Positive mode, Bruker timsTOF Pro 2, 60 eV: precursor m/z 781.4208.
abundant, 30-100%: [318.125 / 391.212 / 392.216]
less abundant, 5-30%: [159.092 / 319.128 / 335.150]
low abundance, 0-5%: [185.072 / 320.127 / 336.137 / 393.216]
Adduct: [2M+H]+
Neutral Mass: 390.2056
Formula: C23H26N4O2
Fragments: 391.212 C23H27N4O2+, 335.150 C19H19N4O2+, 318.125 C19H16N3O2+, 159.092 C10H11N2+
Smiles: CCC(C)NC(=O)c1cccc(CNC(=O)c2cnc(C)n2-c2ccccc2)c1
Name: N-({3-[(butan-2-yl)carbamoyl]phenyl}methyl)-2-methyl-1-phenyl-1H-imidazole-5-carboxamide
